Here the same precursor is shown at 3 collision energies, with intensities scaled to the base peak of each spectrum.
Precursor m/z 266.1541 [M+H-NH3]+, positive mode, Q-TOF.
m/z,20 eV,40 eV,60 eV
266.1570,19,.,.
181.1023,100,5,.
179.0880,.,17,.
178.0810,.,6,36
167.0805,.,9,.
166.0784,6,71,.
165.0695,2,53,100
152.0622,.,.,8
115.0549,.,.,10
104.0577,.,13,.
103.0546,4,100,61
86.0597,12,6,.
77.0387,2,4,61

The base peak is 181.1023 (C14H13+) when the collision energy is low and 165.0695 (C13H9+) when it is high.
Fragment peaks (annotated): 181.1023 C14H13+; 179.0880 C14H11+; 166.0784 C13H10+; 165.0695 C13H9+; 103.0546 C8H7+; 86.0597 C4H8NO+; 77.0387 C6H5+. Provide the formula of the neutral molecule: C18H22N2O. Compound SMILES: c1(C(CNC(=O)C(C)(C)N)c2ccccc2)ccccc1.
